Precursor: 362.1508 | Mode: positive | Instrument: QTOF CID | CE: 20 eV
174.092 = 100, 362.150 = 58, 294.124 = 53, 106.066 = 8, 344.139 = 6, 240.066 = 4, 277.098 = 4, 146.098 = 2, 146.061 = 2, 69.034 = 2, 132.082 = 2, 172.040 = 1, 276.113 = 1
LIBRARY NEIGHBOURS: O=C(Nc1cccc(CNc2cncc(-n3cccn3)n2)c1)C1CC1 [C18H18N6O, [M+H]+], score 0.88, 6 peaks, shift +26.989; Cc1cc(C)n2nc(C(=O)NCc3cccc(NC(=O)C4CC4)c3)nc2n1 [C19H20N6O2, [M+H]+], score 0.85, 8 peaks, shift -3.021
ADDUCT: [M+H]+
FORMULA: C21H19N3O3
PRECURSOR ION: C21H20N3O3+
GROUPS: amide; benzene ring; pyridine
SMILES: O=C(NCc1cccc(NC(=O)C2CC2)c1)c1cc2ccccc2c(=O)[nH]1
